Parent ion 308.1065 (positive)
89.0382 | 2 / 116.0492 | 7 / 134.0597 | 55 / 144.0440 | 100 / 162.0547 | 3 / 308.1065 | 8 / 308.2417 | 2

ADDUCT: [M+H]+
FORMULA: C14H17N3O3S
RDBE: 8
GROUPS: amide, sulfonamide, benzene ring, indole, piperazine
SMILES: CS(=O)(=O)N1CCN(C(=O)c2cccc3cc[nH]c23)CC1
INSTRUMENT: Orbitrap ID-X
COLLISION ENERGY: merged NCE 15/20/60
